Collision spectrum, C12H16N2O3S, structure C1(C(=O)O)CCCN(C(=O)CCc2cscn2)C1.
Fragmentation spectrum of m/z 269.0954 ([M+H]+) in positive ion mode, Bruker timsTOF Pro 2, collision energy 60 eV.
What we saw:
- Major (above 30% of base peak): 85.0113 / 98.0066 / 112.0222
- Moderate (5-30%): 70.9957
- Minor (below 5%): 84.0038 / 84.0817 / 140.0178
CCS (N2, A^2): 156.8
